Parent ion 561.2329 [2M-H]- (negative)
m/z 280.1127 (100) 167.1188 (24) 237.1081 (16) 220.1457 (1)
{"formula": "C13H19N3O2S", "fragments": "280.1127 C13H18N3O2S-; 167.1188 C9H15N2O-", "smiles": "O=C(NCc1csc(=O)[nH]1)C1CCN(C2CC2)CC1", "instrument": "Bruker timsTOF Pro 2", "collision_energy": "20/40/60 eV combined", "ccs": "241.6"}
